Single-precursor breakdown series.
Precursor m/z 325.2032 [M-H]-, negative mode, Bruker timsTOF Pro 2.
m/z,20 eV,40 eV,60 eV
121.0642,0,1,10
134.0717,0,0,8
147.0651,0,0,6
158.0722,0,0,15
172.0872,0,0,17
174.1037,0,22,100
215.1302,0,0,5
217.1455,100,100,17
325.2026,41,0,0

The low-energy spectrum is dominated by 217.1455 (C12H17N4-), the high-energy spectrum by 174.1037 (C10H12N3-).
- Exercise: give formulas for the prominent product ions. 217.1455 C12H17N4-; 174.1037 C10H12N3-; 172.0872 C10H10N3-; 158.0722 C9H8N3-
- What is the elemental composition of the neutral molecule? C19H26N4O
- 2D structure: O=C(C=C1CCCC1)N1CC(c2nc(C3CC3)n[nH]2)C(C2CC2)C1
- Substance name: 2-cyclopentylidene-1-[(3R,4R)-3-cyclopropyl-4-(3-cyclopropyl-1H-1,2,4-triazol-5-yl)pyrrolidin-1-yl]ethan-1-one
